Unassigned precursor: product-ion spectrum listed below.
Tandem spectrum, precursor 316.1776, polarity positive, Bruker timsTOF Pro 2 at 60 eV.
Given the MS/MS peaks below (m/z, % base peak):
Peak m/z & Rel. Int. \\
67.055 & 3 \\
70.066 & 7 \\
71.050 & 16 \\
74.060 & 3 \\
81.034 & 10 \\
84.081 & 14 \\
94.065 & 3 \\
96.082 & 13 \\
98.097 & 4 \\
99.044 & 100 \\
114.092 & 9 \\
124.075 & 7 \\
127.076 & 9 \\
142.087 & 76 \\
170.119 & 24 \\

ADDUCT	[M+H]+
FORMULA	C16H21N5O2
SMILES	CCOC(=O)C1CCCN(Cc2nnnn2-c2ccccc2)C1
